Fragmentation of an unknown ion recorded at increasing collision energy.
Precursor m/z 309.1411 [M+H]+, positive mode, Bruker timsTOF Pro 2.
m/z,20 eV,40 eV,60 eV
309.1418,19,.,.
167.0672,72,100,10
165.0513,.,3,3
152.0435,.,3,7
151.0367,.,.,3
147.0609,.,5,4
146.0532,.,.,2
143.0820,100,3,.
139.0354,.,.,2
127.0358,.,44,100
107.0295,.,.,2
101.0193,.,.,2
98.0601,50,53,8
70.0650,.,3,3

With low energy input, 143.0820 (C6H11N2O2+) is the prominent product ion; with high energy input, 127.0358 (C7H5F2+) is.
Write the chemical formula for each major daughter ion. 167.0672 C10H9F2+, 143.0820 C6H11N2O2+, 127.0358 C7H5F2+, 98.0601 C5H8NO+. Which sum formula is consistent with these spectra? C16H18F2N2O2. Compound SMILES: C1(=O)CCCC(C(=O)NC2CCCc3c(F)cc(F)cc32)N1.
